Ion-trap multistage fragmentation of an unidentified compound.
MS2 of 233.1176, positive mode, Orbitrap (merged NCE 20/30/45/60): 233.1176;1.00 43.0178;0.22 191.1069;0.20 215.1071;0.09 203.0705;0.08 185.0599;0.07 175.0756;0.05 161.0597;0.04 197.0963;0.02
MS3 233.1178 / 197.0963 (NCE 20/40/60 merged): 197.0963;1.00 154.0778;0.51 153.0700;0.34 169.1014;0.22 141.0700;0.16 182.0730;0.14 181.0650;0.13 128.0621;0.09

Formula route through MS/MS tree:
C14H17O3+, minus H4O2 gives C14H13O+
ADDUCT: [M+H]+
FORMULA: C14H16O3
CLASS: 1-benzopyrans
SMILES: COc1cc2c(cc1C(C)=O)C=CC(C)(C)O2
NAME: Encecalin
